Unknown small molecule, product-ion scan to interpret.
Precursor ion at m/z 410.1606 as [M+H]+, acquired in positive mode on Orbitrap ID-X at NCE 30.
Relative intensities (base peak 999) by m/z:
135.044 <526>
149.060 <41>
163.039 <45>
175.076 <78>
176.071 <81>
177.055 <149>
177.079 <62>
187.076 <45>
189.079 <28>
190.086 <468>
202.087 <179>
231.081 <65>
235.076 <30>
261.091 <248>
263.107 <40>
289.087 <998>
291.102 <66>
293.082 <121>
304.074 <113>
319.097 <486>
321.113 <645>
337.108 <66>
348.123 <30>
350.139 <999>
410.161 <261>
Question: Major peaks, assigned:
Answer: 350.139 C21H20NO4+, 321.113 C20H17O4+, 319.097 C20H15O4+, 289.087 C19H13O3+, 135.044 C8H7O2+
Question: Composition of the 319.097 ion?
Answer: C20H15O4+
Question: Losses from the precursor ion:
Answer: C2H4O2 (acetic acid) to 350.139
Question: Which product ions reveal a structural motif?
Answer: 135.044 = methylenedioxybenzyl or methoxybenzoyl
Question: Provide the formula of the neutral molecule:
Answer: C23H23NO6
Question: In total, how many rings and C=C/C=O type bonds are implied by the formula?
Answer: 13
Question: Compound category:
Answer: Benzophenanthridine alkaloids / Hexahydrobenzophenanthridine alkaloids
Question: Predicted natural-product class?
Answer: Alkaloids / Tyrosine alkaloids
Question: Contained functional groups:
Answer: ester; tertiary amine; benzene ring
Question: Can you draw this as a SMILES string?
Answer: CC(=O)OC1Cc2cc3c(cc2C2N(C)Cc4c(ccc5c4OCO5)C12C)OCO3
Question: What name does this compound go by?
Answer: Acetylcorynoline
Question: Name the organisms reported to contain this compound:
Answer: Corydalis incisa, Corydalis conspersa, Corydalis taliensis, among others
